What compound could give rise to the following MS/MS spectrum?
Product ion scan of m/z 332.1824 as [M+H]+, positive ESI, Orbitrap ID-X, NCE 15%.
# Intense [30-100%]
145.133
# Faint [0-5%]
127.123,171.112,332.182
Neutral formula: C15H21N7O2
Annotated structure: CC(O)CN1CCN(C(=O)Nc2ccc(-n3cnnn3)cc2)CC1
